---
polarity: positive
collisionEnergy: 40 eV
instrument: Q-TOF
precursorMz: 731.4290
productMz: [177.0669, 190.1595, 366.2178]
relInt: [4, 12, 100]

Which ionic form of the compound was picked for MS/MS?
[2M+H]+
Which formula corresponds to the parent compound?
C22H27N3O2
Exercise: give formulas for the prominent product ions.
366.2178 C22H28N3O2+; 190.1595 C13H20N+; 177.0669 C9H9N2O2+
Ring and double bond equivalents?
11
Elucidated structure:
CCc1ccc(C2CCCN(C(=O)CCNC(=O)c3ccncc3)C2)cc1
